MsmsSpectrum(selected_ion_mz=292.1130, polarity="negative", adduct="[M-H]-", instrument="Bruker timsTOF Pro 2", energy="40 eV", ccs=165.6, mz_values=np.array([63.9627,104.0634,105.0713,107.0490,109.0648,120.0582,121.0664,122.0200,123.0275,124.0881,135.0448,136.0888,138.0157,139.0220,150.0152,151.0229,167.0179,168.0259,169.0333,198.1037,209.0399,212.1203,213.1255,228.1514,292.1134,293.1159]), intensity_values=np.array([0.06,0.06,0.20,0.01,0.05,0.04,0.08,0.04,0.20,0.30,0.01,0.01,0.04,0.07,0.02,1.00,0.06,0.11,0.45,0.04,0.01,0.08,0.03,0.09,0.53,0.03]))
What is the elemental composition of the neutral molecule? C14H19N3O2S. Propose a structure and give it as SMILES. Cc1ccc(C)c(S(=O)(=O)Nc2c(C)c(C)nn2C)c1.
